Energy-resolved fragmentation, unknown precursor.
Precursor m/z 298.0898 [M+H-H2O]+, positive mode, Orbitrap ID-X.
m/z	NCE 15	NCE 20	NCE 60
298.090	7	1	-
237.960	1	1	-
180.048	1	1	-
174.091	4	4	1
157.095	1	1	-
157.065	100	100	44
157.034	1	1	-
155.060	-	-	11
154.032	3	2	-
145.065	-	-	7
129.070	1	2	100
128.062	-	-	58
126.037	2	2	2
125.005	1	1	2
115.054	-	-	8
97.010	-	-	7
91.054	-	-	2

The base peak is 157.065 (C11H9O+) when the collision energy is low and 129.070 (C10H9+) when it is high.
Formula	C17H17NO3S
Smiles	c1ccc2cc(C(O)CCNC(=O)Cc3cccs3)oc2c1
